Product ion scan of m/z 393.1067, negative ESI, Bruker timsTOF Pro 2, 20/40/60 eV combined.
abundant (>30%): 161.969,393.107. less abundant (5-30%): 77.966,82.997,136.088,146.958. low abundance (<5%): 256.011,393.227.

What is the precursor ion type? [M-H]-. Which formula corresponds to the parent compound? C17H22N4O3S2. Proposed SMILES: Cn1nc2c(c1NC(=O)C1CCN(S(=O)(=O)c3cccs3)CC1)CCC2.
